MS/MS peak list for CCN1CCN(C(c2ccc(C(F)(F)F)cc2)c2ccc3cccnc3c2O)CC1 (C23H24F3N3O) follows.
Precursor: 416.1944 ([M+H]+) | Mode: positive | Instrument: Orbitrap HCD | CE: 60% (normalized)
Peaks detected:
| 115.1228 | 999 |
| 302.0799 | 373 |
| 284.0693 | 341 |
| 233.0841 | 273 |
| 72.0806 | 94 |
| 285.0772 | 69 |
| 301.0721 | 49 |
| 282.0738 | 38 |
| 87.0915 | 35 |
| 234.0720 | 34 |
| 274.0850 | 33 |
| 113.1072 | 33 |
